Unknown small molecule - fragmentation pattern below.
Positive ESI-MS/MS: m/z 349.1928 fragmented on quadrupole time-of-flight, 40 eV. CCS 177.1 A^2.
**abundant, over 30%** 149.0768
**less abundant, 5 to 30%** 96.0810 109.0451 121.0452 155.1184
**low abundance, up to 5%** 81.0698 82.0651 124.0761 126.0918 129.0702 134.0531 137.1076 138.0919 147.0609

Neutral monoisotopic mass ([M+H]+): 349.1928 - 1.0073 = 348.1855 Da
formula_candidates=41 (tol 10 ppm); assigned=C19H25FN2O3; error=+1.7 ppm; rdbe=8
Major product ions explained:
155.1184 C8H15N2O+, loss of C11H11FO2
149.0768 C10H10F+, loss of C9H16N2O3
138.0919 C8H12NO+, loss of C11H14FNO2
129.0702 C10H9+, loss of C9H17FN2O3
121.0452 C8H6F+, loss of C11H20N2O3
109.0451 C7H6F+, loss of C12H20N2O3; fluorobenzyl
96.0810 C6H10N+, loss of C13H16FNO3
Assign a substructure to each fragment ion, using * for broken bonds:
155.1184 *N1CCCC(*)(CC(=O)NC)C1
149.0768 *C1(c2cccc(F)c2)CCC1
129.0702 *c1cccc(C2(*)CCC2)c1
These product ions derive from CNC(=O)CC1(O)CCCN(C(=O)C2(c3cccc(F)c3)CCC2)C1, molecular formula C19H25FN2O3.
